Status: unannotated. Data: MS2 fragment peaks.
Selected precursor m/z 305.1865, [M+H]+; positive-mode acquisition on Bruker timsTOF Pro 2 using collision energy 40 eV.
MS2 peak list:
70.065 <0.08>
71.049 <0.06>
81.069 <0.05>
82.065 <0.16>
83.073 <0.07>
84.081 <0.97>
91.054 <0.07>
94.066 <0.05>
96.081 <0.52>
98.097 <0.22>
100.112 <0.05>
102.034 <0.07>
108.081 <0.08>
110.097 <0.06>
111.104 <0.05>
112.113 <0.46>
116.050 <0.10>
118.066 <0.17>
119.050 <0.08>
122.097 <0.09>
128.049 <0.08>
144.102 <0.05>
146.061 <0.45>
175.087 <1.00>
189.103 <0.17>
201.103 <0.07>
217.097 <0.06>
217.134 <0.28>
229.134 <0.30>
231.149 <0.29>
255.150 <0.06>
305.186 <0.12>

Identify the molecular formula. C17H24N2O3. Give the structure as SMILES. COCC1CN(CCOc2ccc(C#N)cc2)CC(C)(C)O1.
